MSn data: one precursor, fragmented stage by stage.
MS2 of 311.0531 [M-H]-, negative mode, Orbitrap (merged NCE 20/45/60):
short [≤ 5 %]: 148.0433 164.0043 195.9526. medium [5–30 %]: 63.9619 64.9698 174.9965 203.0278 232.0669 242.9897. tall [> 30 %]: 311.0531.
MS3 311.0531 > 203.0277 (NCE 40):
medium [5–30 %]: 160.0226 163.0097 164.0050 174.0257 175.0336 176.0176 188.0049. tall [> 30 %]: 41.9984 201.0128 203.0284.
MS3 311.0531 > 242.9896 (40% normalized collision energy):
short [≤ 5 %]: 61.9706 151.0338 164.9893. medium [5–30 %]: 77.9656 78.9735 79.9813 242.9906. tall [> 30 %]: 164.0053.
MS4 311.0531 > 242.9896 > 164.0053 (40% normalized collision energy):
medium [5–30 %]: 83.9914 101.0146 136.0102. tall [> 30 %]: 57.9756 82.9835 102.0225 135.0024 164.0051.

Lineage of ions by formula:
C13H15N2O3S2- -(C5H8)-> C8H7N2O3S2-
FORMULA: C13H16N2O3S2
SMILES: Cn1c(=O)sc2cc(S(=O)(=O)NC3CCCC3)ccc21
NAME: N-cyclopentyl-3-methyl-2-oxo-2,3-dihydro-1,3-benzothiazole-6-sulfonamide
